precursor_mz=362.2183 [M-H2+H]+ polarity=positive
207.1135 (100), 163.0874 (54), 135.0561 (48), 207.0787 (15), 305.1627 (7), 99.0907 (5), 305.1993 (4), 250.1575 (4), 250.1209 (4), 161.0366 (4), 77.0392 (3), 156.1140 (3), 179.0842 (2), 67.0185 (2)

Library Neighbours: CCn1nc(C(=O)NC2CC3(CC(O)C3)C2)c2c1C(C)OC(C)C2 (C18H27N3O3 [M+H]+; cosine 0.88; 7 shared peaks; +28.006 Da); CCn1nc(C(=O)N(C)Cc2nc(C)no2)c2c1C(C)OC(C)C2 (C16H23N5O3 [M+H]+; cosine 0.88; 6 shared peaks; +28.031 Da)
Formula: C18H29N5O3
Smiles: CCn1nc(C(=O)N2CCN(CC(=O)NC)CC2)c2c1C(C)OC(C)C2
Instrument: Bruker timsTOF Pro 2
Collision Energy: 20/40/60 eV combined
Ccs: 195.4
